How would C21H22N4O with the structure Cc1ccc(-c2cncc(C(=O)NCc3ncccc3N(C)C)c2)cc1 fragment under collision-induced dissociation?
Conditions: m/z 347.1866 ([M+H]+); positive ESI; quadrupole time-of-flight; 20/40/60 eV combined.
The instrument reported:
**Strong [> 30 %]** 135.092,347.187
**Medium [5–30 %]** 92.050,107.061,119.061,123.092,167.073,168.081
CCS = 196.0
